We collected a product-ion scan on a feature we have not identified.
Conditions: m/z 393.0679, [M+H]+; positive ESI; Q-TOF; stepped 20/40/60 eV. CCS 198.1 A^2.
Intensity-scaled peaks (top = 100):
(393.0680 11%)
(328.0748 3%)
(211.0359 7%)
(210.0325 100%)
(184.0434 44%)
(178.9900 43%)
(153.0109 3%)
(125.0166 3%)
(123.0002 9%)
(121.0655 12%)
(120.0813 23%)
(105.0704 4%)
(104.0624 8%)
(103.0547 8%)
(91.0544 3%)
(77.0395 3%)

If [M+H]+ is correct, the neutral compound is 393.0679 - 1.0073 = 392.0606 Da.
Formula: C18H17ClN2O4S, +2.2 ppm, RDBE 11 (one of 219 candidates at 10 ppm).
Fragment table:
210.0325 C10H9ClNO2+, loss of C8H9NO2S
184.0434 C8H10NO2S+, loss of C10H8ClNO2
178.9900 C9H4ClO2+, loss of C9H14N2O2S
153.0109 C8H6ClO+, loss of C10H12N2O3S
123.0002 C7H4Cl+, loss of C11H14N2O4S
105.0704 C8H9+, loss of C10H9ClN2O4S
104.0624 C8H8+, loss of C10H10ClN2O4S
103.0547 C8H7+, loss of C10H11ClN2O4S
91.0544 C7H7+, loss of C11H11ClN2O4S; benzyl/tropylium
These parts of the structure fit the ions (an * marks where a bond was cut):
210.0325 *N(C)C(=O)c1cc2cc(Cl)ccc2o1
184.0434 *C(C)c1ccc(S(N)(=O)=O)cc1
178.9900 *C(=O)c1cc2cc(Cl)ccc2o1
153.0109 *c1cc2cc(Cl)ccc2o1
Record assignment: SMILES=CC(c1ccc(S(N)(=O)=O)cc1)N(C)C(=O)c1cc2cc(Cl)ccc2o1; formula=C18H17ClN2O4S
